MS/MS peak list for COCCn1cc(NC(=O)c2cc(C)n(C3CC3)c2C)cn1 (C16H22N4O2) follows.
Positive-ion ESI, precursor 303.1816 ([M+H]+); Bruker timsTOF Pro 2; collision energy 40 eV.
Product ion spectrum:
DOMINANT (>30%) at m/z 162.092 [C10H12NO+].
INTERMEDIATE (5-30%) at m/z 121.053 136.113 [C9H14N+].
MINOR (<5%) at m/z 91.055 [C7H7+] 93.070 94.066 [C6H8N+] 95.074 [C6H9N+] 120.045 [C7H6NO+] 121.089 [C8H11N+] 134.097 [C9H12N+].
Ion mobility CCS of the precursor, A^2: 179.6
